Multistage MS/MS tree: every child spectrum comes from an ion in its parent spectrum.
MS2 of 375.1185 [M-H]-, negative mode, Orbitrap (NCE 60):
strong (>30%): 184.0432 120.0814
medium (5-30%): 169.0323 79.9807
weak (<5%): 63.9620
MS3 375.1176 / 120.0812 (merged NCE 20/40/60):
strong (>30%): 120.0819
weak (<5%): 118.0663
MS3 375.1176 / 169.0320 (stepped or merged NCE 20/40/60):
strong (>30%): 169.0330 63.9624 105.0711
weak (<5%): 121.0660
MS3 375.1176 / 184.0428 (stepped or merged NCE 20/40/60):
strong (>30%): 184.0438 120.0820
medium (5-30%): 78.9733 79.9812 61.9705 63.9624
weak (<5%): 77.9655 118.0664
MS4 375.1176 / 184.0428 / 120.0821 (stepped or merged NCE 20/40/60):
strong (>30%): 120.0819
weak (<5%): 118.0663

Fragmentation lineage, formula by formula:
C19H20FN2O3S-, minus C11H10FNO3S gives C8H10N-
C19H20FN2O3S-, minus C11H11FN2O gives C8H9O2S-
C19H20FN2O3S-, minus C11H10FNO gives C8H10NO2S-, minus O2S gives C8H10N-
{"formula": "C19H21FN2O3S", "smiles": "Cc1ccc(S(=O)(=O)NCC2CC(=O)N(c3ccc(F)cc3)C2)cc1C"}
